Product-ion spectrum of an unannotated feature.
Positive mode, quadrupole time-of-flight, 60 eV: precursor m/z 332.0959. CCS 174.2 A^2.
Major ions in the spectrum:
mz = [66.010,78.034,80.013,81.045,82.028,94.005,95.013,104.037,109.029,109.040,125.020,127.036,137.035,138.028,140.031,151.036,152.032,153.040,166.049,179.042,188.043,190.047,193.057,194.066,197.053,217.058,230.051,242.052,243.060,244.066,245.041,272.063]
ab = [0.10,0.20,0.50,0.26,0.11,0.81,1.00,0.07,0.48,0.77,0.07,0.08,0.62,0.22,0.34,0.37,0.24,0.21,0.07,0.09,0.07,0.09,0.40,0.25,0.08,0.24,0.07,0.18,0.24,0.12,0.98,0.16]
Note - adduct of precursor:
[M+H]+
Neutral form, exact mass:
331.0881
Q: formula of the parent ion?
C15H12F2N5O2+
What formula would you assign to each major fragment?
138.028 C5H4N3O2+, 137.035 C6H5N2O2+, 109.040 C5H5N2O+, 81.045 C4H5N2+, 80.013 C4H2NO+
Annotation, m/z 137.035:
C6H5N2O2+
Loss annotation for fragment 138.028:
C10H8F2N2
Give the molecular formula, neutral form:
C15H11F2N5O2
Rings/DBs:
12
Which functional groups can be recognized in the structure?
amide, benzene ring, pyrazole, aryl fluoride
Identify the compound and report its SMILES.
Cn1nc(C(=O)Nc2cc(-c3c(F)cccc3F)[nH]n2)ccc1=O
